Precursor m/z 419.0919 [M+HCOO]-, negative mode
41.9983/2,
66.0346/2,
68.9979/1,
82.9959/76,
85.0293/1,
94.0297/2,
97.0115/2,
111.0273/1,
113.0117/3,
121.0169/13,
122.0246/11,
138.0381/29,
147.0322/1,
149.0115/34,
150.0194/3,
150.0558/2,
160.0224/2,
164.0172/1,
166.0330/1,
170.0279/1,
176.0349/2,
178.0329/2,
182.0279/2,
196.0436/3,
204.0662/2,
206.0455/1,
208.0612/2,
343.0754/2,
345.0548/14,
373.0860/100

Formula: C18H18N2O5S
Fragments: 373.0860 C18H17N2O5S-, 345.0548 C16H13N2O5S-, 150.0194 C7H4NO3-, 149.0115 C7H3NO3-, 138.0381 C7H8NS-, 122.0246 C6H4NO2-, 121.0169 C6H3NO2-, 82.9959 C4H3S-
Groups: amide; lactam; benzene ring; morpholine; thiophene
Smiles: O=C(Nc1ccc2c(c1)OCCO2)C1COCC(=O)N1Cc1cccs1
Instrument: Orbitrap ID-X, MSn scans merged into one pseudo-MS2
Collision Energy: stepped or merged NCE 15/20/40/60
